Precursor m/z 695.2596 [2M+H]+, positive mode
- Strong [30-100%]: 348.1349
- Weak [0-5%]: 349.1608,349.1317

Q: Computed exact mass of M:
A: 347.1270
Q: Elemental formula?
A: C20H17N3O3
Q: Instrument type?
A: Bruker timsTOF Pro 2
Q: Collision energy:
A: 40 eV
Q: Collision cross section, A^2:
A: 264.7
